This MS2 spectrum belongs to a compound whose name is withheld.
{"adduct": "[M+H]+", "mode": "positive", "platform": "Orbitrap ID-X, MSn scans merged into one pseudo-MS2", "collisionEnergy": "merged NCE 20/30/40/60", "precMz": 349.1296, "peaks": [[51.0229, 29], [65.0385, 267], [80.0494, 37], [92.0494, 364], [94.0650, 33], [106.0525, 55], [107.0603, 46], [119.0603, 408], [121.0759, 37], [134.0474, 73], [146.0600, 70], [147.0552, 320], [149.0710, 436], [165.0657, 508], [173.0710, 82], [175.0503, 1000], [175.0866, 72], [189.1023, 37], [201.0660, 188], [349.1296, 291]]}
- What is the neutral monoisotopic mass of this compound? 348.1222
- Formula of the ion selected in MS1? C19H17N4O3+
- Peak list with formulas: 201.0660 C11H9N2O2+, 175.0866 C10H11N2O+, 175.0503 C9H7N2O2+, 173.0710 C10H9N2O+, 149.0710 C8H9N2O+, 147.0552 C8H7N2O+, 134.0474 C7H6N2O+, 119.0603 C7H7N2+
- Suggest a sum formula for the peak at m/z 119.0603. C7H7N2+
- Name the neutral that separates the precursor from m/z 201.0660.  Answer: C8H8N2O
- Formula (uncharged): C19H16N4O3
- How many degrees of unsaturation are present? 14
- Which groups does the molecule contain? amide, benzene ring, imidazole
- SMILES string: Cc1ccc(NC(=O)c2ccc3[nH]c(=O)n(C)c3c2)cc1-c1ncco1
